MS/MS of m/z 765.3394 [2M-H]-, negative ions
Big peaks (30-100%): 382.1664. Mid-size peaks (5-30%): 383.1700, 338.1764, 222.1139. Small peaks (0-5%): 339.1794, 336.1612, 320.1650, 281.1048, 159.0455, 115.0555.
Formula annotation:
C22H25NO5
Hydrogen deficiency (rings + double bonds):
11
2D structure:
COc1cc(C(=O)NC2(C(=O)O)Cc3ccccc3C2)ccc1OCC(C)C
Instrument:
Bruker timsTOF Pro 2
Energy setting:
20/40/60 eV combined
Collision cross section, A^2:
288.0
